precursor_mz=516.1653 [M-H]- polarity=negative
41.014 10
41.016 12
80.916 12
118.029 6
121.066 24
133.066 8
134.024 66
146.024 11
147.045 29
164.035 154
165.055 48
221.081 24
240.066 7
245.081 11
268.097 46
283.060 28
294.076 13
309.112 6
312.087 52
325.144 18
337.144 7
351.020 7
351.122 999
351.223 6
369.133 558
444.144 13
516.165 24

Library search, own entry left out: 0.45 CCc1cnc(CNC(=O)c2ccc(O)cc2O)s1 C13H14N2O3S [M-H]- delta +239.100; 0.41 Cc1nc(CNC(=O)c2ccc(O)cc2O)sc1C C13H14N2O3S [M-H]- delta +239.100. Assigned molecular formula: C29H27NO8. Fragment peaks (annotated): 369.133 C21H21O6-; 351.122 C21H19O5-; 312.087 C17H14NO5-; 164.035 C8H6NO3-; 134.024 C7H4NO2-. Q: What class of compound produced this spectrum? Benzene and substituted derivatives / Benzophenones. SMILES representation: O=C(O)CCc1cc(C(=O)c2ccc(OC3CCCC3)cc2O)ccc1OCc1ccc2c(=O)[nH]oc2c1. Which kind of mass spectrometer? Orbitrap ID-X. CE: NCE 30%.
